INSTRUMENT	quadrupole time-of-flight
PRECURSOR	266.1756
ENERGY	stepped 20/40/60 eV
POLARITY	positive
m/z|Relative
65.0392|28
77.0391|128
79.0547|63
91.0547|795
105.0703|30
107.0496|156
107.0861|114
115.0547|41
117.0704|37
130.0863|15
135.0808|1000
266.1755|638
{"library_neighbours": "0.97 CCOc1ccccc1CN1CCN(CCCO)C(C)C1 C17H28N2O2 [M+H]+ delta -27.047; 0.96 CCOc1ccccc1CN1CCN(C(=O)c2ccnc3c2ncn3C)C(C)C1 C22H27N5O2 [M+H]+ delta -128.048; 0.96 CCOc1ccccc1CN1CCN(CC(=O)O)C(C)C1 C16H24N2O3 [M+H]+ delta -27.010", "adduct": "[M+H]+", "neutral_mass": "265.1678", "formula": "C15H23NO3", "fragments": "135.0808 C9H11O+; 107.0496 C7H7O+; 91.0547 C7H7+", "groups": "alcohol; tertiary amine; benzene ring; pyrrolidine", "smiles": "CCOc1ccccc1CN1CCC(CO)(CO)C1"}
